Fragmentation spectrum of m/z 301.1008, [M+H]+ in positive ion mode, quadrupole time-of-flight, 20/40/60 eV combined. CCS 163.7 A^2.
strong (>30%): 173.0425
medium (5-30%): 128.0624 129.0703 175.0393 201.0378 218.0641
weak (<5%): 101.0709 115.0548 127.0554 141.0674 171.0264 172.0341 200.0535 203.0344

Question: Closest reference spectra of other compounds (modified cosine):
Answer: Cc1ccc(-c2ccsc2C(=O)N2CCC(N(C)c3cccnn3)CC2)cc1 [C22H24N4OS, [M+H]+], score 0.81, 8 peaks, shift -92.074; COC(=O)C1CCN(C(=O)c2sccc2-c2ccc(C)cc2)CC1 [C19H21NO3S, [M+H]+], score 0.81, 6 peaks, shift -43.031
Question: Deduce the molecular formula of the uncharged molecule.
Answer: C16H16N2O2S
Question: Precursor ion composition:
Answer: C16H17N2O2S+
Question: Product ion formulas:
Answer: 218.0641 C12H12NOS+, 201.0378 C12H9OS+, 173.0425 C11H9S+, 172.0341 C11H8S+, 129.0703 C10H9+, 128.0624 C10H8+
Question: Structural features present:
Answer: amide, imide, urea, thioether, benzene ring
Question: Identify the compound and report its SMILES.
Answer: C=CCNC(=O)NC(=O)CSc1ccc2ccccc2c1
